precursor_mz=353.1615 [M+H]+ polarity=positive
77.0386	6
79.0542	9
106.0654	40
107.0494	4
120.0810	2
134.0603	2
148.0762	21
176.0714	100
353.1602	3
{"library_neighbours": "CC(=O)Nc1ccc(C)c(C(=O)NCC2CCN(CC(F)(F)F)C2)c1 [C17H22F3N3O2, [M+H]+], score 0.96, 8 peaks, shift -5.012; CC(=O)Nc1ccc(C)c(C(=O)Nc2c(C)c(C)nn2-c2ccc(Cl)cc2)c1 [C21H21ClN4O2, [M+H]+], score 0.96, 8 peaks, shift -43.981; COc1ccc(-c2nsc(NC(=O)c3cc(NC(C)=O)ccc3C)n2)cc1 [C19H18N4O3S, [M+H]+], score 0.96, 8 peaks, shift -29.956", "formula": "C19H20N4O3", "fragments": "176.0714 C10H10NO2+; 148.0762 C9H10NO+; 106.0654 C7H8N+; 77.0386 C6H5+", "smiles": "CC(=O)Nc1ccc(C)c(C(=O)Nc2[nH]nc(-c3ccc(C)o3)c2C)c1", "instrument": "Bruker timsTOF Pro 2", "collision_energy": "stepped 20/40/60 eV", "ccs": "181.1"}
